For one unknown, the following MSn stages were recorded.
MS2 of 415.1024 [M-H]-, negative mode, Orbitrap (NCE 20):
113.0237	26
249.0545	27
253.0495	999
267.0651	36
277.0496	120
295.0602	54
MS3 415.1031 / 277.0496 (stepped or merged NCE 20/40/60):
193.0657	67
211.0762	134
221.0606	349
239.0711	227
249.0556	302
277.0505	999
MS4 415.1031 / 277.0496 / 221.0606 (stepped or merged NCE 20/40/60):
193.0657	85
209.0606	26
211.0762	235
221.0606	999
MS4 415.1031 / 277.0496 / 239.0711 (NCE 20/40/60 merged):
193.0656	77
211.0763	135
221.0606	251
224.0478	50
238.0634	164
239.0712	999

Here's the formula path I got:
C21H19O9-, minus C4H10O5 gives C17H9O4-, minus C2O2 gives C15H9O2-
1. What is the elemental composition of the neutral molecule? C21H20O9
2. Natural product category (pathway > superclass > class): Polyketides / Polycyclic aromatic polyketides
3. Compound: Chrysophanol-8-O-beta-D-glucopyranoside
4. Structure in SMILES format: Cc1cc(O)c2c(c1)C(=O)c1cccc(OC3OC(CO)C(O)C(O)C3O)c1C2=O
